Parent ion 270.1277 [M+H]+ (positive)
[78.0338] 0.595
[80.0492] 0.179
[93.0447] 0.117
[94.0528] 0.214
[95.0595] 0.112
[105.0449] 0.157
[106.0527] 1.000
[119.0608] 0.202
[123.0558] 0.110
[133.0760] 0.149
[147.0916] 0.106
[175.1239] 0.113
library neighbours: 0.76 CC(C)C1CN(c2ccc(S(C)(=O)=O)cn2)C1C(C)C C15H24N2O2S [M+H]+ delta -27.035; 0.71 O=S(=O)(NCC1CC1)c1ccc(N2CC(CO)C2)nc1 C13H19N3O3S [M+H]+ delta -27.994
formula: C12H19N3O2S
smiles: C1CCCCCN1c1ccc(S(=O)(=O)NC)cn1
instrument: Bruker timsTOF Pro 2
collision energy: 60 eV
ccs: 162.5
